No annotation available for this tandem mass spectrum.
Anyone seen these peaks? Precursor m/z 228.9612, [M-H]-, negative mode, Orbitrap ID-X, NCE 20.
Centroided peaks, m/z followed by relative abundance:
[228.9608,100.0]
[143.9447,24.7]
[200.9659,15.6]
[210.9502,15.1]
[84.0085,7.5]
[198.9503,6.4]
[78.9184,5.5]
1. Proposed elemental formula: C7H7BrN2O2
2. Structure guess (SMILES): O=C1NCC(O)n2cc(Br)cc21
3. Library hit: Mukanadin C
4. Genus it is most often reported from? Agelas
